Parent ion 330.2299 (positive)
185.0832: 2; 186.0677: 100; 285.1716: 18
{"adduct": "[M+H]+", "neutral_mass": "329.2216", "candidate_formulas": "C17H32ClN3O (-2.3 ppm), C10H29ClFN9 (+2.4 ppm), C18H27N5O (+3.2 ppm), C12H29F2N5O3 (-3.7 ppm); 10 CHNOPSFCl formulas within 10 ppm", "formula": "C18H27N5O", "precursor_ion": "C18H28N5O+", "fragments": "285.1716 C16H21N4O+, 186.0677 C10H8N3O+", "neutral_losses": "C2H7N (dimethylamine or ethylamine) to 285.1716", "smiles": "CC(C)CC(CN(C)C)NC(=O)c1cn(C)nc1-c1ccncc1", "instrument": "Bruker timsTOF Pro 2", "collision_energy": "40 eV", "ccs": "181.8"}
